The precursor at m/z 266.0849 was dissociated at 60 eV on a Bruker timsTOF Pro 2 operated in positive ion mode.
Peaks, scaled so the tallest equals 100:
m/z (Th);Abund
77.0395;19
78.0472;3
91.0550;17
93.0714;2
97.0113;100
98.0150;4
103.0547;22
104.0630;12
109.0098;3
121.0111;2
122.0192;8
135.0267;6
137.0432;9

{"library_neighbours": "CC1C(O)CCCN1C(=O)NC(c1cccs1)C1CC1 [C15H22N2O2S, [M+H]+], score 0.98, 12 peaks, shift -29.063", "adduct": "[M+H]+", "formula": "C13H15NO3S", "groups": "carboxylic acid; amide; pyrrolidine; thiophene", "smiles": "O=C(O)C1CC1C(=O)N1CCCC1c1ccsc1"}
